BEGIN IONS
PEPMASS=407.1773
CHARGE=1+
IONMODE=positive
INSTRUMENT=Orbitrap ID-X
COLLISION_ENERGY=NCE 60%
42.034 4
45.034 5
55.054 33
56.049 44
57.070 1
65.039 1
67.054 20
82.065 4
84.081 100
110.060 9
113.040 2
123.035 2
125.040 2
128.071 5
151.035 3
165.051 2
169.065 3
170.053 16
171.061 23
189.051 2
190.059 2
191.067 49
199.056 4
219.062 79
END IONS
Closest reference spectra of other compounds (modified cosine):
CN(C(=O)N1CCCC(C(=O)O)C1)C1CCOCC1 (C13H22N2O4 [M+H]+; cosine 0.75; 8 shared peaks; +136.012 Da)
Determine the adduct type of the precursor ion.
[M+H]+
Candidate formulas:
C14H32FN2O6PS (-0.6 ppm), C21H24F2N2O4 (-1.0 ppm), C16H27FN4O5S (+3.5 ppm), C16H34Cl2FN2O2P (-4.6 ppm), C27H22N2O2 (+4.7 ppm); 70 CHNOPSFCl formulas within 5 ppm
Neutral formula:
C21H24F2N2O4
Proposed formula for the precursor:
C21H25F2N2O4+
Functional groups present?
alcohol, urea, benzene ring, piperidine, aryl fluoride
Resolved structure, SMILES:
O=C(NCc1ccc(Oc2ccccc2F)c(F)c1)N1CCC(OCCO)CC1
